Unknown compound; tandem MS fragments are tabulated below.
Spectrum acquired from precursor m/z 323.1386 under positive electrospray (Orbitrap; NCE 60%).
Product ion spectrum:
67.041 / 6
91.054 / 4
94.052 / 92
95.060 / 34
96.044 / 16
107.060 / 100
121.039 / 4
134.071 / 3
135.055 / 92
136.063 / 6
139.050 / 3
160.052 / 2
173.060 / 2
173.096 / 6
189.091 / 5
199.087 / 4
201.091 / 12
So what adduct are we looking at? [M+H]+. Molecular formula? C19H18N2O3. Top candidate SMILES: O=C(COc1ccc2oc3c(c2c1)CCCC3)Nc1ccccn1. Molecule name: N-Pyridin-2-yl-2-(6,7,8,9-tetrahydro-dibenzofuran-2-yloxy)-acetamide.
